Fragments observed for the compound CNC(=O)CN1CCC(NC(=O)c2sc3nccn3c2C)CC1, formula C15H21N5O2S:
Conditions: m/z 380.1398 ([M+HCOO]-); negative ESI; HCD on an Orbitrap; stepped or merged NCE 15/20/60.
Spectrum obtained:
* 41.9981  20
* 44.9977  7
* 97.9939  45
* 137.0173  22
* 139.0875  7
* 196.1086  36
* 334.1344  100
